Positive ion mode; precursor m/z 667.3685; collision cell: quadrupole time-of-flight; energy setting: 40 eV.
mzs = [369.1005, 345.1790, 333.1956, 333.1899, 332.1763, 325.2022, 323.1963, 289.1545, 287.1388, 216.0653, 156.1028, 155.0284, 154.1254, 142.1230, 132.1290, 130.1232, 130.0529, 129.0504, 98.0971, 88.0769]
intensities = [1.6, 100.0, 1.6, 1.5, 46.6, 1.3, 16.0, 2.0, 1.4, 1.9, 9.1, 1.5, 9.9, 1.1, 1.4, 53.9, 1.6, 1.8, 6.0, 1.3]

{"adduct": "[2M+Na]+", "formula": "C17H26N2O4", "fragments": "345.1790 C17H26N2NaO4+, 156.1028 C8H14NO2+, 130.1232 C7H16NO+, 98.0971 C6H12N+", "groups": "phenol; methoxy; urea; benzene ring", "smiles": "COc1cc(CCNC(=O)N2CCC(C)OC(C)C2)ccc1O"}
